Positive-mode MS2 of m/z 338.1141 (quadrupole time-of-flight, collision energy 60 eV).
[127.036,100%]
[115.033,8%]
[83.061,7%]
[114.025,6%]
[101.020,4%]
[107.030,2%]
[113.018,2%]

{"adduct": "[M+H]+", "candidate_formulas": "C16H17F2N3OS (+2.3 ppm), C9H21ClFN3O7 (+4.8 ppm), C9H14F3N9S (+6.9 ppm), C12H20ClN3O6 (+8.2 ppm), C13H13F2N7O2 (-9.1 ppm); 68 CHNOPSFCl formulas within 10 ppm", "formula": "C16H17F2N3OS", "fragments": "127.036 C7H5F2+; 83.061 C4H7N2+", "groups": "lactam; thioether; benzene ring; imidazole; aryl fluoride", "smiles": "Cn1ccnc1SC1CCCN(Cc2ccc(F)cc2F)C1=O"}
